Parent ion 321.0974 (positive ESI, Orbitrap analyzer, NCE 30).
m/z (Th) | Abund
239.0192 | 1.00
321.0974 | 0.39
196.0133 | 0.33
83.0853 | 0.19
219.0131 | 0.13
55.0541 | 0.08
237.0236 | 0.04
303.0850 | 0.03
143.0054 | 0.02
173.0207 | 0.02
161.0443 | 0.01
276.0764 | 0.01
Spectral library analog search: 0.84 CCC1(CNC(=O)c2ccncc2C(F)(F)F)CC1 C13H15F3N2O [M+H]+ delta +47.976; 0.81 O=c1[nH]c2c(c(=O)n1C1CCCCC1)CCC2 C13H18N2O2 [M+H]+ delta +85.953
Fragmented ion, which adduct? [M+H]+
Possible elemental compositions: C12H13ClN8O (+0.1 ppm), C14H16ClF3N2O (-0.6 ppm), C8H18ClFN4O6 (+0.7 ppm), C10H17F4N2O3P (-3.7 ppm); 37 CHNOPSFCl formulas within 5 ppm
Formula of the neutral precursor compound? C14H16ClF3N2O
Annotate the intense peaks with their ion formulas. 239.0192 C8H7ClF3N2O+; 219.0131 C8H6ClF2N2O+; 196.0133 C7H6ClF3N+; 83.0853 C6H11+; 55.0541 C4H7+
Q: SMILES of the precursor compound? C1CCCCC1NC(=O)Nc1ccc(Cl)c(C(F)(F)F)c1
